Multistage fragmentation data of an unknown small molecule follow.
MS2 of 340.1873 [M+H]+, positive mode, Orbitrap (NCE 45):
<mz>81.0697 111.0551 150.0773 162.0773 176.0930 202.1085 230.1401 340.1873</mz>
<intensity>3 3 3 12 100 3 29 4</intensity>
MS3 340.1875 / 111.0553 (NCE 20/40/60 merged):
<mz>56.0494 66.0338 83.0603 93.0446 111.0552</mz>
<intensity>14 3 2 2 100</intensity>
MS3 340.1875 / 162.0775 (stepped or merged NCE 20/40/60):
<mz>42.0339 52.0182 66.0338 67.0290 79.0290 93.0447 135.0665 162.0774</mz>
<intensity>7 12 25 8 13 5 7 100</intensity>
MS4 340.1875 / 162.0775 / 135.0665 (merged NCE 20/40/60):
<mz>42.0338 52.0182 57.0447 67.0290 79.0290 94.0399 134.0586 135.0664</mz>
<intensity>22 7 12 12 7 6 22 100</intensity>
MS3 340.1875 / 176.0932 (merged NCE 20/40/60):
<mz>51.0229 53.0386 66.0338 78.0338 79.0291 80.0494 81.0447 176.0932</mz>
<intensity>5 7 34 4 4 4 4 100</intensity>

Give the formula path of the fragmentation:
C17H22N7O+, minus C12H15N5 gives C5H7N2O+
C17H22N7O+, minus C10H14N2O gives C7H8N5+, minus CHN gives C6H7N4+
C17H22N7O+, minus C9H12N2O gives C8H10N5+
formula	C17H21N7O
smiles	Cc1cnc(OCC2CCCN(c3ccc4nnc(C)n4n3)C2)nc1
